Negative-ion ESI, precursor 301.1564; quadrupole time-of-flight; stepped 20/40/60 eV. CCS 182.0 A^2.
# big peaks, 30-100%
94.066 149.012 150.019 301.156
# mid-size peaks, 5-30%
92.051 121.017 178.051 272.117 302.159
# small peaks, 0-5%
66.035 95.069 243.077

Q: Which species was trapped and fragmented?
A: [M-H]-
Q: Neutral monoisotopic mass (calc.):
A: 302.1630
Q: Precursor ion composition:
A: C17H21N2O3-
Q: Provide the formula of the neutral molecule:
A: C17H22N2O3
Q: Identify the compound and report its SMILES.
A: CCOc1ccc(NC(=O)C2(C#N)CCCC2)cc1OCC
